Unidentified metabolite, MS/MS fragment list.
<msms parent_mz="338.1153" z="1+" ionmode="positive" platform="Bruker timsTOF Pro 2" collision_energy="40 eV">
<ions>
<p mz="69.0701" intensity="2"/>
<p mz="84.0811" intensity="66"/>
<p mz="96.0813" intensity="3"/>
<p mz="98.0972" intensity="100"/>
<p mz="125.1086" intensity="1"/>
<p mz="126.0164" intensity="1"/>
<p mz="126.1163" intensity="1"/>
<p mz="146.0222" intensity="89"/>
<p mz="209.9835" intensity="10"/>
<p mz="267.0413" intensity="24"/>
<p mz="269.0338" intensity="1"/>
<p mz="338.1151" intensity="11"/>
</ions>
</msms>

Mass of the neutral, [M+H]+ basis: 338.1153 - 1.0073 = 337.1080 Da
formula_candidates=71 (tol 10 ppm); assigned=C13H18F3N3O2S; error=+2.5 ppm; rdbe=5
Observed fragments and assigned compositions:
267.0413 C9H10F3N2O2S+, loss of pyrrolidine (C4H9N)
209.9835 C6H3F3NO2S+, loss of C7H16N2
146.0222 C6H3F3N+, loss of C7H16N2O2S
98.0972 C6H12N+, loss of C7H7F3N2O2S
96.0813 C6H10N+, loss of C7H9F3N2O2S
84.0811 C5H10N+, loss of C8H9F3N2O2S
Candidate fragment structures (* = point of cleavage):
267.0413 *CCN(C)S(=O)(=O)c1ccc(C(F)(F)F)nc1
209.9835 *S(=O)(=O)c1ccc(C(F)(F)F)nc1
146.0222 *c1ccc(C(F)(F)F)nc1
98.0972 *CCN1CCCC1
Identified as CN(CCN1CCCC1)S(=O)(=O)c1ccc(C(F)(F)F)nc1 (molecular formula C13H18F3N3O2S).
